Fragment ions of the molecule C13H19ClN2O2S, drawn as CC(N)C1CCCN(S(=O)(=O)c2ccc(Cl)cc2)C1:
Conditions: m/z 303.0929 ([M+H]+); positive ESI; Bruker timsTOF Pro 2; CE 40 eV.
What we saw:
strong (>30%): 111.000 [C6H4Cl+] 174.962 [C6H4ClO2S+]
medium (5-30%): 110.097 [C7H12N+] 139.006 218.004 [C8H9ClNO2S+]
weak (<5%): 75.024 [C6H3+] 96.081 [C6H10N+] 158.967 [C6H4ClOS+] 286.067 [C13H17ClNO2S+]
CCS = 167.4
